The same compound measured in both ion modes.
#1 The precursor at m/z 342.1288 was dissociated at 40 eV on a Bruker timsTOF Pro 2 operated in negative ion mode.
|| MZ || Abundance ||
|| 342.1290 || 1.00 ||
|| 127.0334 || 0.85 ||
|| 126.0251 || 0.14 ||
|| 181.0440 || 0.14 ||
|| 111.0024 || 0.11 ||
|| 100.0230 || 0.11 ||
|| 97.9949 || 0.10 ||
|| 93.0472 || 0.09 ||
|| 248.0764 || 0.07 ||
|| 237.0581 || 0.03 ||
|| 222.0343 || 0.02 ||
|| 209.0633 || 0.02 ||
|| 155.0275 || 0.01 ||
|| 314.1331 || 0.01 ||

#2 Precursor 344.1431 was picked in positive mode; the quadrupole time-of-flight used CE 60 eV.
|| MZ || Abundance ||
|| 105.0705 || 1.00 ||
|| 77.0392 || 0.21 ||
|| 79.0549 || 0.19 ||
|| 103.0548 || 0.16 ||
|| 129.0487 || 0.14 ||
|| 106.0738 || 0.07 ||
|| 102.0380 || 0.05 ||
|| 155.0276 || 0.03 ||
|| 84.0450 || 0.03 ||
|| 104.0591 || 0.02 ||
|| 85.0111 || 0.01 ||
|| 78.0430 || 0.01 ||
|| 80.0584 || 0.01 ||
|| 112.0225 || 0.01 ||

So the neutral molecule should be 343.1361 from 342.1288 as [M-H]-, 343.1358 from 344.1431 as [M+H]+.
{"formula": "C18H21N3O2S", "fragments": "from the [M+H]+ precursor, 129.0487 C5H9N2S+; 105.0705 C8H9+; 103.0548 C8H7+; 79.0549 C6H7+; 77.0392 C6H5+", "smiles": "CCc1ncsc1NC(=O)C1CCC(=O)N1Cc1ccc(C)cc1"}
